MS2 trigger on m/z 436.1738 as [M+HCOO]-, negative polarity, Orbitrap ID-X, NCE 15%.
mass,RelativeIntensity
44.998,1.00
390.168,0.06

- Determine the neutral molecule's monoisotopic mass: 391.1757
- Formulas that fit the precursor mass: C20H21N7O2 (-0.2 ppm), C12H22F5N7O2 (+0.2 ppm), C13H26F4N5O2P (-1.1 ppm), C14H26ClF4N5O (-1.5 ppm), C17H27F6NS (-3.2 ppm); 50 CHNOPSFCl formulas within 5 ppm
- Chemical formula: C20H21N7O2
- Can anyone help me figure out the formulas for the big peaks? 390.168 C20H20N7O2-
- Which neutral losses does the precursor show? CH2O2 (formic acid from the adduct) to 390.168
- Groups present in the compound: imide; urea; benzene ring; piperidine; imidazole; pyrimidine
- Connectivity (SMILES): Cn1cnc2ncnc(N3CCC(N4CC(=O)N(c5ccccc5)C4=O)CC3)c21
